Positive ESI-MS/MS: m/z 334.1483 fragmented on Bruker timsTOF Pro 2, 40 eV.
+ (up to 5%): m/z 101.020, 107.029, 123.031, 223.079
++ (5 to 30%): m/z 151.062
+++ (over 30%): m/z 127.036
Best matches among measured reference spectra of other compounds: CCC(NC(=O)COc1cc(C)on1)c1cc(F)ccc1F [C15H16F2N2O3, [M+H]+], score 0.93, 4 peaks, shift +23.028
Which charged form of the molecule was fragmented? [M+H]+
Monoisotopic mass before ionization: 333.1401
Molecular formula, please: C16H17F2N5O
Peak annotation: 151.062 C6H7N4O+; 127.036 C7H5F2+; 123.031 C4H3N4O+
Translate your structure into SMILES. O=C(c1nc2n(n1)CCCN2)N(Cc1ccc(F)cc1F)C1CC1
Record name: N-cyclopropyl-N-[(2,4-difluorophenyl)methyl]-4H,5H,6H,7H-[1,2,4]triazolo[1,5-a]pyrimidine-2-carboxamide
